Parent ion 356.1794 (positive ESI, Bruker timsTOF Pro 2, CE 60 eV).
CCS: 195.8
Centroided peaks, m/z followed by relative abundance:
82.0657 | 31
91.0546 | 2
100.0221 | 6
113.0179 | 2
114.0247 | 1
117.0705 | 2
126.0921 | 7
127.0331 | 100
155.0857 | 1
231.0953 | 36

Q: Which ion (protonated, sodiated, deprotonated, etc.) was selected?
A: [M+H]+
Q: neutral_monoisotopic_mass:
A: 355.1718
Q: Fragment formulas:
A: 231.0953 C13H15N2S+; 127.0331 C5H7N2S+; 82.0657 C5H8N+
Q: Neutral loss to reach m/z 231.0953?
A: C7H11NO
Q: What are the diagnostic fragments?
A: 91.0546 = benzyl/tropylium
Q: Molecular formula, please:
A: C20H25N3OS
Q: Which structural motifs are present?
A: amide; secondary amine; benzene ring; pyrrolidine; thiazole
Q: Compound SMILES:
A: O=C(CCC1CCNC1)Nc1nc2c(s1)CC(c1ccccc1)CC2
